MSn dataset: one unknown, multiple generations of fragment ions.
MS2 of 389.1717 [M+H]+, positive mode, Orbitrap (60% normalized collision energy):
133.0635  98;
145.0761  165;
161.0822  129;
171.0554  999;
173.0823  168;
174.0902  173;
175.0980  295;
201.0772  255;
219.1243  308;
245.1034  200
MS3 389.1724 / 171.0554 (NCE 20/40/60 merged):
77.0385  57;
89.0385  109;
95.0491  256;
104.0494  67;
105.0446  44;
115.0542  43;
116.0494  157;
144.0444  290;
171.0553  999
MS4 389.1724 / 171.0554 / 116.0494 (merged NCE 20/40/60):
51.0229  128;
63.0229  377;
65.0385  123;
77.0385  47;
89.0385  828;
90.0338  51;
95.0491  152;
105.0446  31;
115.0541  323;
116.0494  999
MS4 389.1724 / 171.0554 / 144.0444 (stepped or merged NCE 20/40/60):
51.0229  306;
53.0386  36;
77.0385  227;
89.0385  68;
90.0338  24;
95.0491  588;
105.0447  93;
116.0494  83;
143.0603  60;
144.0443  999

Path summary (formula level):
C21H21N6O2+, minus C11H14N4O gives C10H7N2O+, minus C2HNO gives C8H6N+
C21H21N6O2+, minus C11H14N4O gives C10H7N2O+, minus CHN gives C9H6NO+
1. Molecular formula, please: C21H20N6O2
2. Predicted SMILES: O=C(Nc1ccc2nc(N3CCOCC3)[nH]c2c1)c1cn[nH]c1-c1ccccc1
